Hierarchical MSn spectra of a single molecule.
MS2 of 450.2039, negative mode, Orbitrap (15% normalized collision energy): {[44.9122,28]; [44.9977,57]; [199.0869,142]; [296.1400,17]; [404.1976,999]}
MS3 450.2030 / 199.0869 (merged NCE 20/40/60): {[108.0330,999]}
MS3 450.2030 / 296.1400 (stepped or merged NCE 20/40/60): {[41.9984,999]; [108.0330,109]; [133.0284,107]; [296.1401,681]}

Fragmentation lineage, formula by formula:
C25H28N3O5-, minus C13H17NO4 gives C12H11N2O-
C25H28N3O5-, minus C8H10O3 gives C17H18N3O2-
{"adduct": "[M+HCOO]-", "formula": "C24H27N3O3", "smiles": "CC(C)(COCc1ccccc1)NC(=O)Nc1ccc(=O)n(Cc2ccccc2)c1"}
